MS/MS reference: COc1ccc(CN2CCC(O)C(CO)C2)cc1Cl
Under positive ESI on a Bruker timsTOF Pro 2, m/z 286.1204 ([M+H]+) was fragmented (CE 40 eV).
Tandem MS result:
77.0393 : 6 C6H5+, 105.0342 : 10 C7H5O+, 155.0262 : 100 C8H8ClO+
CCS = 168.4
